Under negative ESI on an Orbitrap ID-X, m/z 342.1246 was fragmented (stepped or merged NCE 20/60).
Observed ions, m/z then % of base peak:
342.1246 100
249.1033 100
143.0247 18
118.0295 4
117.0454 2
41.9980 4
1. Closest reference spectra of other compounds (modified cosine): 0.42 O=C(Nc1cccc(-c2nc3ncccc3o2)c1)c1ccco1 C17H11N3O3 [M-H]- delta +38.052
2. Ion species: [M-H]-
3. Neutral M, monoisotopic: 343.1321
4. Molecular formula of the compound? C21H17N3O2
5. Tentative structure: Cc1cc(C)cc(C(=O)Nc2ccc(-c3nc4ncccc4o3)cc2)c1
6. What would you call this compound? 3,5-dimethyl-N-[4-([1,3]oxazolo[4,5-b]pyridin-2-yl)phenyl]benzamide
